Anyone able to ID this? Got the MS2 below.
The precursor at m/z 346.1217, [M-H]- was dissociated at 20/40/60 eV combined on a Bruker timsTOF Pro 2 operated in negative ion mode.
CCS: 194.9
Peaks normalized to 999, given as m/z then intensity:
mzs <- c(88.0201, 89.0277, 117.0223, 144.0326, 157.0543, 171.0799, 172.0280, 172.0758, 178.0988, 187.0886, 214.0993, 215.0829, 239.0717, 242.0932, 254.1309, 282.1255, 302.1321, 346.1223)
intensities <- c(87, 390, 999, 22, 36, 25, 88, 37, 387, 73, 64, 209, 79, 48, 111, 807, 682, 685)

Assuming [M-H]-, what neutral mass results? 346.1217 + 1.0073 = 347.1290 Da.
Formula: C17H18FN3O4, +2.4 ppm, RDBE 10 (one of 74 candidates at 10 ppm).
Here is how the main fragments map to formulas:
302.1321 C16H17FN3O2-, loss of carbon dioxide (CO2)
242.0932 C13H12N3O2-, loss of C4H5FO2
178.0988 C9H12N3O-, loss of C8H5FO3
172.0758 C11H10NO-, loss of C6H7FN2O3
117.0223 C7H3NO-, loss of C10H14FN2O3
For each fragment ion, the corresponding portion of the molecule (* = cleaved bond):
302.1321 *c1ccc(C(=O)NC(c2nc(C3CC3)no2)C(C)C)c(F)c1
178.0988 *NC(c1nc(C2CC2)no1)C(C)C
Record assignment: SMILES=C(NC(=O)c1ccc(C(=O)O)cc1F)(c1nc(C2CC2)no1)C(C)C; formula=C17H18FN3O4
